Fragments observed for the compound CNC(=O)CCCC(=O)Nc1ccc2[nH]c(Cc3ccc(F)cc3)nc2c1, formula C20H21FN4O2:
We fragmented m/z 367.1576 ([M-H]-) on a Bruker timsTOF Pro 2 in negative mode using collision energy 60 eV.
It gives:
BEGIN PEAKS
  131.0487 | 100
  134.0398 | 4
  144.0558 | 4
  158.0347 | 10
  224.0795 | 3
  238.0778 | 12
  239.0866 | 97
  240.0940 | 61
  250.0786 | 9
  251.0966 | 3
  266.0737 | 8
  276.0991 | 3
END PEAKS
